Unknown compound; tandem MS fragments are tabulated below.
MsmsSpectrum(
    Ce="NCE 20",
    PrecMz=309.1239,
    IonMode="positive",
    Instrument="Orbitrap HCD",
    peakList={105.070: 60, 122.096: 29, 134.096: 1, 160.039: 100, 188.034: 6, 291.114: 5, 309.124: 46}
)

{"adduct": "[M+H]+", "formula": "C18H16N2O3", "smiles": "O=C(CN1C(=O)c2ccccc2C1=O)NCCc1ccccc1"}
